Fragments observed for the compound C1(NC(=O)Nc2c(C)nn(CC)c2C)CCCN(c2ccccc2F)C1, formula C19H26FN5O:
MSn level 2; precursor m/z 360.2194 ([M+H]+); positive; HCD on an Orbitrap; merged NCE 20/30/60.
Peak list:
s > 30 %:
138.0660	166.0975	178.1028	195.1293
m 5–30 %:
122.0399	136.0555	150.0712	221.1086	360.2190
w ≤ 5 %:
55.0540	69.0445	95.0601	121.0394	124.0555	140.1182	176.0871
